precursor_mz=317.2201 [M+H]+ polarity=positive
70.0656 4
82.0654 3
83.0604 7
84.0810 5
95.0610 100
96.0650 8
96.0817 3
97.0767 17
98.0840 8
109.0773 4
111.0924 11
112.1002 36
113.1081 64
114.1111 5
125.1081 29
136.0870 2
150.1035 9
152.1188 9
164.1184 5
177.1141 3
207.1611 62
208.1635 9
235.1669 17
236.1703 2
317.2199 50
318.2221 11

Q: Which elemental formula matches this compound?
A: C15H24N8
Q: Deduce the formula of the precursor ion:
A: C15H25N8+
Q: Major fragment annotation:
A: 207.1611 C11H19N4+; 125.1081 C7H13N2+; 113.1081 C6H13N2+; 112.1002 C6H12N2+; 95.0610 C5H7N2+
Q: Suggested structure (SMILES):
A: CC1CN(Cc2nnnn2C2CC2)CCN1Cc1nccn1C
Q: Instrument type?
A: Bruker timsTOF Pro 2
Q: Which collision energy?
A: stepped 20/40/60 eV
Q: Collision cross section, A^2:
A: 172.7
